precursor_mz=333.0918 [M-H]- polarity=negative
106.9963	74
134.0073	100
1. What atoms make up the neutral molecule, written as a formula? C16H18N2O4S
2. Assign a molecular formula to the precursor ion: C16H17N2O4S-
3. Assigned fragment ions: 134.0073 C7H4NS-
4. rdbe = 9
5. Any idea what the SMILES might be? O=C(O)CCN(C(=O)c1cccc2scnc12)C1CCOCC1
6. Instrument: Orbitrap ID-X
7. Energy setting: NCE 60
